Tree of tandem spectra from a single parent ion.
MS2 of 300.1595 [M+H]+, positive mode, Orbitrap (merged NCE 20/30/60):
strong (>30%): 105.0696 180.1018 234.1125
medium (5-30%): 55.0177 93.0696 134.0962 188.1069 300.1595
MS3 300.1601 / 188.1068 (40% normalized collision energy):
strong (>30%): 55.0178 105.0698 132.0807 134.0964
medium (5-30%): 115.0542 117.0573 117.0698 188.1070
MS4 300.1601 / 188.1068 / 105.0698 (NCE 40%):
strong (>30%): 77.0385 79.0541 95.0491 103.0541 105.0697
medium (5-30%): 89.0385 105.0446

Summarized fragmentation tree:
C18H22NO3+, minus C6H8O2 gives C12H14NO+, minus C4H5NO gives C8H9+
Formula: C18H21NO3
Smiles: O=C(O)CN(CCc1ccccc1)C(=O)C1CC2C=CC1C2
Name: 2-(1-{bicyclo[2.2.1]hept-5-en-2-yl}-N-(2-phenylethyl)formamido)acetic acid
